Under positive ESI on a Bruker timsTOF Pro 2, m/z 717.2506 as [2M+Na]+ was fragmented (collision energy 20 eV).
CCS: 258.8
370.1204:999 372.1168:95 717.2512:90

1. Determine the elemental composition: C17H21N3O3S
